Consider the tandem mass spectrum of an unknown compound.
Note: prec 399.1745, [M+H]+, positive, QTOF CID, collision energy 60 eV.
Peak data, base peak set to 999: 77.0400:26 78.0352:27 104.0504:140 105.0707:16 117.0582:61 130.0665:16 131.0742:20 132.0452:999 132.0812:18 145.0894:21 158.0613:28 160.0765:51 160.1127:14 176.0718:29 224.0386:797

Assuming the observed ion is [M+H]+, M is 399.1745 - 1.0073 = 398.1672 Da.
Mass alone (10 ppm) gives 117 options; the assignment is C22H26N2O3S, error +2.0 ppm, RDBE 11.
Diagnostic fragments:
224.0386 C10H10NO3S+, loss of C12H17N
160.0765 C10H10NO+, loss of C12H17NO2S
132.0452 C8H6NO+, loss of C14H21NO2S
117.0582 C8H7N+, loss of C14H20NO3S
104.0504 C7H6N+, loss of C15H21NO3S
Fragments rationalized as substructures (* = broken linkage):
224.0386 *C(=O)c1ccc(N2CCCS2(=O)=O)cc1
117.0582 *C1CN(*)c2ccccc21
Output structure CC(C)(C)C1CN(C(=O)c2ccc(N3CCCS3(=O)=O)cc2)c2ccccc21, formula C22H26N2O3S.
